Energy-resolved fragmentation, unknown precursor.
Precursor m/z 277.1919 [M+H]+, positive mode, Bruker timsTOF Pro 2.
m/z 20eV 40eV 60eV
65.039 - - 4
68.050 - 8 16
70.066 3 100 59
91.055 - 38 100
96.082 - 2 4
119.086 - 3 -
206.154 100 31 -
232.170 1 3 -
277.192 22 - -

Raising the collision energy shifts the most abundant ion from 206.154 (C13H20NO+) to 91.055 (C7H7+).
Base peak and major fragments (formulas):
206.154 C13H20NO+; 91.055 C7H7+; 70.066 C4H8N+; 68.050 C4H6N+
Empirical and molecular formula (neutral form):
C16H24N2O2
Q: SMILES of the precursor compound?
CC(N)C(=O)N1CCC(OCCCc2ccccc2)C1
